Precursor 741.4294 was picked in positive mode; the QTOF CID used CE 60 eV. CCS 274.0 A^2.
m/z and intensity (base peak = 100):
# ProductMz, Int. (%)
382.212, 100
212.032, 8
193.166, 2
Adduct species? [2M+Na]+. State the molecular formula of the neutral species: C20H29N3O3. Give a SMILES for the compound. CC(C)CN(C(=O)CCn1c(=O)oc2ccccc21)C1CCN(C)CC1.
